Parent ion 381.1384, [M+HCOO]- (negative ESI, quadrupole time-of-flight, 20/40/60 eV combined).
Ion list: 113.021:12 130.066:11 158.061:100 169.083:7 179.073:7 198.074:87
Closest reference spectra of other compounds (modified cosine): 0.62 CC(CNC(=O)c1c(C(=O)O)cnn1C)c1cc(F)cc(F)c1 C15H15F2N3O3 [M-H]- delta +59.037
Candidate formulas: C16H18F2N4O2 (+1.2 ppm), C14H26ClN2O3P (+9.6 ppm), C14H20N6O2S (+10.0 ppm); 58 CHNOPSFCl formulas within 10 ppm
Q: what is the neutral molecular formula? C16H18F2N4O2
Fragment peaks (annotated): 198.074 C10H10F2NO-; 169.083 C10H11F2-; 158.061 C10H8NO-; 113.021 C6H3F2-
Functional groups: urea; benzene ring; morpholine; imidazole; aryl fluoride
Any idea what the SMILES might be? Cn1ccnc1CNC(=O)N1CCOC(c2ccc(F)c(F)c2)C1
